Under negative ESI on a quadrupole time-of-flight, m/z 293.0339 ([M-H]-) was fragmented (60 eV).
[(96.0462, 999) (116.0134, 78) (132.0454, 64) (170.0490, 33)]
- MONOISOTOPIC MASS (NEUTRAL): 294.0407
- Predicted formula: C13H11ClN2O4
- Assign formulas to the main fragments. 116.0134 C7H2NO-; 96.0462 C5H6NO-
- How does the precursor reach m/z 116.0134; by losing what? C6H8ClNO3
- Groups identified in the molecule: carboxylic acid; amide; benzene ring; aryl chloride
- Structure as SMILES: Cc1nc(C)c(C(=O)Nc2ccc(C(=O)O)c(Cl)c2)o1
